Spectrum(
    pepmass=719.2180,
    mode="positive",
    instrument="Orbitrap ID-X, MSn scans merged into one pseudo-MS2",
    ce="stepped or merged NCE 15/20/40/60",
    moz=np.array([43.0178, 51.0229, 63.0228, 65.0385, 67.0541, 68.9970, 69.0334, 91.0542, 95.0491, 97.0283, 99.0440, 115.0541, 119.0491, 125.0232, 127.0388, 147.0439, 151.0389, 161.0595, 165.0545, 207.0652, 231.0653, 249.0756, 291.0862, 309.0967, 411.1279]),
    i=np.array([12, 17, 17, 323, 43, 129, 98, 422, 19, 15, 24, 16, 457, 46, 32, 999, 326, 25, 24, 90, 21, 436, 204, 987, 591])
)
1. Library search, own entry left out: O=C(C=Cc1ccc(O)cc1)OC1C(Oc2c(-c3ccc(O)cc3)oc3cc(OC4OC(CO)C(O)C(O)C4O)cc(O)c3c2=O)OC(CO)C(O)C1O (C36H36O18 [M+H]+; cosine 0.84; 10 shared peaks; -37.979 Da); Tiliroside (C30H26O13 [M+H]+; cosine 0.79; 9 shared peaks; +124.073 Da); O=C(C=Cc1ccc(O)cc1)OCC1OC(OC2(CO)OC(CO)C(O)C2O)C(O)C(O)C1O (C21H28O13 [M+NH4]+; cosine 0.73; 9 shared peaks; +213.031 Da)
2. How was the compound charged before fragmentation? [M+H]+
3. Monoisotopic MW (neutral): 718.2109
4. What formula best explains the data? C34H38O17
5. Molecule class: Organic oxygen compounds / Organooxygen compounds
6. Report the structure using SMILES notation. COc1cc(-c2c(C)cc(OC3OC(CO)C(O)C(O)C3O)cc2OC2OC(CO)C(O)C(O)C2OC(=O)C=Cc2ccc(O)cc2)oc(=O)c1
7. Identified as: Aloenin B
8. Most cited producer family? Asphodelaceae
